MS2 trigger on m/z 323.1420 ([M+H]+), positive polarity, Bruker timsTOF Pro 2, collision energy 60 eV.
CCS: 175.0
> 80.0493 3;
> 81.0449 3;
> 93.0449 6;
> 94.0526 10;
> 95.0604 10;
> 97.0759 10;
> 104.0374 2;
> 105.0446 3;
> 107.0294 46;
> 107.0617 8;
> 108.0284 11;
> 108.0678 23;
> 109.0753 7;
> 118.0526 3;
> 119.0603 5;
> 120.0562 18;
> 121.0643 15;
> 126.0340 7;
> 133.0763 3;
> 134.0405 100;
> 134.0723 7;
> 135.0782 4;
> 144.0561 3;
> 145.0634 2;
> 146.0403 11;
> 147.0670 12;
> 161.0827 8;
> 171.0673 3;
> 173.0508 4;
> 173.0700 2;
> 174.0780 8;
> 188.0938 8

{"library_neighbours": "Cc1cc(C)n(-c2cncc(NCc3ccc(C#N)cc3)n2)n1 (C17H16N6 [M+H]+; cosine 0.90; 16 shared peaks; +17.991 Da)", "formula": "C17H15FN6", "smiles": "Fc1cc(C#N)ccc1CNc1cncc(-n2nc(C)cc2C)n1"}
